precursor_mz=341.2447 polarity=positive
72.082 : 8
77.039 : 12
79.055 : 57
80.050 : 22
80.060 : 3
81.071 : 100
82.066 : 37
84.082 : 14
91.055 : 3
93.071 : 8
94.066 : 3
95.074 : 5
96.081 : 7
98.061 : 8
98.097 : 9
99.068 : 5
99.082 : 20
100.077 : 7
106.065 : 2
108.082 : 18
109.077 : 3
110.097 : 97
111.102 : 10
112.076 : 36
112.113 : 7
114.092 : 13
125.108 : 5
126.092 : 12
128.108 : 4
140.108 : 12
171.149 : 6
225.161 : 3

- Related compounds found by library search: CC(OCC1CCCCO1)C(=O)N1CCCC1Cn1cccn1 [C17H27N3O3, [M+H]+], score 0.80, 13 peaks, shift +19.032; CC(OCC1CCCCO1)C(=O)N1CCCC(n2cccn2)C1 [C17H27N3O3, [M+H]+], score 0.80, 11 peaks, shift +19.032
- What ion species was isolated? [M+H]+
- If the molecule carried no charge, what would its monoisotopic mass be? 340.2362
- Formulas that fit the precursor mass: C21H31F3 (-1.1 ppm), C18H32N2O4 (+3.6 ppm), C16H29FN6O (-3.7 ppm), C18H32F4O (-4.4 ppm), C18H35ClF2O (+8.7 ppm); 19 CHNOPSFCl formulas within 10 ppm
- Determine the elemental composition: C18H32N2O4
- What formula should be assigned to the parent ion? C18H33N2O4+
- Annotate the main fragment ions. 112.076 C6H10NO+; 110.097 C7H12N+; 82.066 C5H8N+; 81.071 C6H9+; 79.055 C6H7+
- Loss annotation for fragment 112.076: C12H23NO3
- Which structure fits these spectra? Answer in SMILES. CCN1CCC2OCCN(C(=O)C(C)OCC3CCCCO3)C2C1
- Instrument: Bruker timsTOF Pro 2
- Energy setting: 60 eV
